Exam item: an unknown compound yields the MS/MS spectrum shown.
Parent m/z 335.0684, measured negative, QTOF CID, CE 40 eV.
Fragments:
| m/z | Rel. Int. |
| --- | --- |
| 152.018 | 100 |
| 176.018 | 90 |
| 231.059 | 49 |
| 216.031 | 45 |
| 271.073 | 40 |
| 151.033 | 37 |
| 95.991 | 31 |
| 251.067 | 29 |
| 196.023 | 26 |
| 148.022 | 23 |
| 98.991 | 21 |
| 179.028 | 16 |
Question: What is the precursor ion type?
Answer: [M-H]-
Question: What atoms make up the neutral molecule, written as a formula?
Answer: C13H15F3N2O3S
Question: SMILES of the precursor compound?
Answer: CCc1nc(CC(=O)N2CCC(C(=O)O)(C(F)(F)F)C2)cs1
